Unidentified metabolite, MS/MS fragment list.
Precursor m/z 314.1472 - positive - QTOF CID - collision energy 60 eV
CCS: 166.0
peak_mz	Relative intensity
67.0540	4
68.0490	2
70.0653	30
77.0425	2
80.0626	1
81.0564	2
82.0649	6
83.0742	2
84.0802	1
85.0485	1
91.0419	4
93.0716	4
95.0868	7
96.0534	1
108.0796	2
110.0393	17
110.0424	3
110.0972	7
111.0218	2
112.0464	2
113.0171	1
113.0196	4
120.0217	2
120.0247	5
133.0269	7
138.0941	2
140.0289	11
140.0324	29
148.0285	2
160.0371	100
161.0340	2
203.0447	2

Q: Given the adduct [M+H]+, what is the neutral mass? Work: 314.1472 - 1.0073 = 313.1399 Da.
34 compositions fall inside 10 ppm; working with C15H18F3N3O (-0.9 ppm; RDBE 7).
The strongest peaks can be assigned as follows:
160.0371 C7H5F3N+, loss of C8H14N2O
120.0247 C7H3FN+, loss of C8H16F2N2O
110.0972 C7H12N+, loss of C8H7F3N2O
110.0393 C6H5FN+, loss of C9H14F2N2O
95.0868 C7H11+, loss of C8H8F3N3O
91.0419 C6H5N+, loss of C9H14F3N2O
82.0649 C5H8N+, loss of C10H11F3N2O
70.0653 C4H8N+, loss of C11H11F3N2O
67.0540 C5H7+, loss of C10H12F3N3O
The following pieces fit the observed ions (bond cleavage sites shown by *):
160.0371 *Cc1cccc(C(F)(F)F)n1
110.0972 *NCC1CC1C1CC1
95.0868 *CC1CC1C1CC1
91.0419 *Cc1cccc(*)n1
Candidate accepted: C(=O)(NCc1cccc(C(F)(F)F)n1)NCC1CC1C1CC1, C15H18F3N3O.
